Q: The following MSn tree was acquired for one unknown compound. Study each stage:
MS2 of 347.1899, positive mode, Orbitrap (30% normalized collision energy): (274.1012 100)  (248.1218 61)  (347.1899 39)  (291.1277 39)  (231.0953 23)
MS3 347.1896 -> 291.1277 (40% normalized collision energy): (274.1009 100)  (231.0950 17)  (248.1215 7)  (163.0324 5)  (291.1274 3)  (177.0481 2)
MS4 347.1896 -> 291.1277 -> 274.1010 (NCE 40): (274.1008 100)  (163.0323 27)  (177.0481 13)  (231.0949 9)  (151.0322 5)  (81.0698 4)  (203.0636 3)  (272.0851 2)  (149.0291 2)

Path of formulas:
C18H27N4OS+ -(C4H8)-> C14H19N4OS+ -(H3N)-> C14H16N3OS+
{"adduct": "[M+H]+", "formula": "C18H26N4OS", "smiles": "CC(C)(C)NC(=O)NCC1CCN(c2nc3ccccc3s2)CC1"}
